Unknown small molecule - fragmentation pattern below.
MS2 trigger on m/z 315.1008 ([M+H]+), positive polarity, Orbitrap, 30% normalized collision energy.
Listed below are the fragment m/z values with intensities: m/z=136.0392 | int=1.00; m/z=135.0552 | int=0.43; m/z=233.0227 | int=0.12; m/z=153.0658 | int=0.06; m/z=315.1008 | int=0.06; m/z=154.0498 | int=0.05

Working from [M+H]+: M = 315.1008 - 1.0073 = 314.0935 Da.
Elemental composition C13H18N2O5S (-0.4 ppm, RDBE 6), picked from 29 formulas within 5 ppm.
Going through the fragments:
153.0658 C7H9N2O2+, loss of C6H10O3S
136.0392 C7H6NO2+, loss of C6H13NO3S
135.0552 C7H7N2O+, loss of C6H12O4S
Substructures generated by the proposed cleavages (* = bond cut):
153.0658 *NC(=O)c1ccc(=O)n(C)c1
136.0392 *C(=O)c1ccc(=O)n(C)c1
Record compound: 1-methyl-N-[(oxan-2-yl)methanesulfonyl]-6-oxo-1,6-dihydropyridine-3-carboxamide [C13H18N2O5S] Cn1cc(C(=O)NS(=O)(=O)CC2CCCCO2)ccc1=O
